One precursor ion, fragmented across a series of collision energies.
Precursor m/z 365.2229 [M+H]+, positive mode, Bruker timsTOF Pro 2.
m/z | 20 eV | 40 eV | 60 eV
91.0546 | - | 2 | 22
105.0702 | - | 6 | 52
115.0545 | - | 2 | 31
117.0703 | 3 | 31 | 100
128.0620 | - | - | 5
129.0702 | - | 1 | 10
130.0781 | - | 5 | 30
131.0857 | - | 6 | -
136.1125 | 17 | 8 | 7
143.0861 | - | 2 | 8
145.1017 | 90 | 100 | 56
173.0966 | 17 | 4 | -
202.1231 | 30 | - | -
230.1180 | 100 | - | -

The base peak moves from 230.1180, C14H16NO2+, at the lowest energy to 117.0703, C9H9+, at the highest.
Question: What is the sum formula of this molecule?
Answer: C23H28N2O2
Question: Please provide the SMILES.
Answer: Cc1cccc(C2(C(=O)NCC(=O)Nc3c(C)cc(C)cc3C)CCC2)c1
